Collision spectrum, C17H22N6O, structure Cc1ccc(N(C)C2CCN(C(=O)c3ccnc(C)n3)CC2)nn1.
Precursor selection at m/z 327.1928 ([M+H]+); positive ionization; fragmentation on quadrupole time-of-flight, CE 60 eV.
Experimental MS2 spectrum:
- large (over 30%): 93.0450
- medium (5 to 30%): 66.0341, 95.0606, 124.0872
- small (up to 5%): 80.0497, 110.0598
CCS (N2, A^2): 172.4
